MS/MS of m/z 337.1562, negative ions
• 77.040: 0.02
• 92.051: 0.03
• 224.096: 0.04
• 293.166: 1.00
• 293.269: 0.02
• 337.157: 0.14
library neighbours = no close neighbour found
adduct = [M-H]-
formula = C20H22N2O3
precursor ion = C20H21N2O3-
fragments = 293.166 C19H21N2O-, 224.096 C14H12N2O-
name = 6-[benzyl(1-cyclopropylethyl)carbamoyl]-2-methylpyridine-3-carboxylic acid
smiles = Cc1nc(C(=O)N(Cc2ccccc2)C(C)C2CC2)ccc1C(=O)O
instrument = Bruker timsTOF Pro 2
collision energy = stepped 20/40/60 eV
ccs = 191.1
